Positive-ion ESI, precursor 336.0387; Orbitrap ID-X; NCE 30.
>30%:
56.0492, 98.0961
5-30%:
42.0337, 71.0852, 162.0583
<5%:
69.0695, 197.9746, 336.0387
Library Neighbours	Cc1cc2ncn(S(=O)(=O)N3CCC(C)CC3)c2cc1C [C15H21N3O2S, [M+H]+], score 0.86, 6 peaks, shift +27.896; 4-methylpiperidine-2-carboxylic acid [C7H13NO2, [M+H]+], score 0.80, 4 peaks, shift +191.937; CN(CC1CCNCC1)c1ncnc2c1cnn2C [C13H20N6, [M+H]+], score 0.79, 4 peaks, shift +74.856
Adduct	[M+H]+
Formula	C11H18BrN3O2S
Precursor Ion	C11H19BrN3O2S+
Fragments	162.0583 C6H12NO2S+, 98.0961 C6H12N+, 56.0492 C3H6N+
Rdbe	4
Smiles	Cc1nn(S(=O)(=O)N2CCC(C)CC2)c(C)c1Br
